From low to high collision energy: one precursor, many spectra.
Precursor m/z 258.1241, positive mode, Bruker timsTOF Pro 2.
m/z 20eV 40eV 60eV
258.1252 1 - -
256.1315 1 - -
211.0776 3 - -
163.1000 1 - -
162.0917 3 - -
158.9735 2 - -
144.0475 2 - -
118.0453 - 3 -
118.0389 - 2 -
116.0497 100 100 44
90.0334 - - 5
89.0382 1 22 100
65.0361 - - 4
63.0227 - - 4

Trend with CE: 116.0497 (C8H6N+) dominant early, 89.0382 (C7H5+) dominant late.
Name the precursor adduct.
[M+H]+
Determine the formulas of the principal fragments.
116.0497 C8H6N+, 89.0382 C7H5+
Which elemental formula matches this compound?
C14H15N3O2
Proposed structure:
C(c1ccc(C#N)cc1)n1c(C(C)(C)C)noc1=O
State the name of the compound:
4-[(3-tert-butyl-5-oxo-4,5-dihydro-1,2,4-oxadiazol-4-yl)methyl]benzonitrile
